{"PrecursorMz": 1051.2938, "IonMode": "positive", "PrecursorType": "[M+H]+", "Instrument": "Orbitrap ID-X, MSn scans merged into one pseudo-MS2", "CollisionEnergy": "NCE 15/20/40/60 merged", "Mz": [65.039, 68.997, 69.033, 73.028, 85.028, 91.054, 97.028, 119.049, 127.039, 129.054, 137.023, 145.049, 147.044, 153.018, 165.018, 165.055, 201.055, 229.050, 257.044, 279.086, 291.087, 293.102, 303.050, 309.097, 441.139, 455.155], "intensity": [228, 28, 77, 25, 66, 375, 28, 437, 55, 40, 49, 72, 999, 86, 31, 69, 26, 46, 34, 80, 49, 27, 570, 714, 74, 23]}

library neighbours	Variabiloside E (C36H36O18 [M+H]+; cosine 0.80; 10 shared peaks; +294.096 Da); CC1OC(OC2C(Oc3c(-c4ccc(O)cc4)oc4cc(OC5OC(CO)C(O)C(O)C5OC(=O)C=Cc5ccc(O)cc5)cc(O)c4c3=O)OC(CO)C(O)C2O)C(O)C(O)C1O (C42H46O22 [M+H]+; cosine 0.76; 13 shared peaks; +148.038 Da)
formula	C47H54O27
precursor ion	C47H55O27+
diagnostic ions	153.018 = flavonoid A-ring RDA ion (1,3A+); 147.044 = coumaroyl acylium; 91.054 = benzyl/tropylium
class	Phenylpropanoids and polyketides > Flavonoids > Flavonoid glycosides
np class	Shikimates and Phenylpropanoids; Flavonoids; Flavonols
smiles	CC1OC(OCC2OC(Oc3c(-c4ccc(O)c(O)c4)oc4cc(O)cc(O)c4c3=O)C(OC(=O)C=Cc3ccc(O)cc3)C(OC3OCC(O)C(O)C3O)C2O)C(O)C(OC2OC(CO)C(O)C(O)C2O)C1O
name	Camelliquercetiside A
reported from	Camellia sinensis
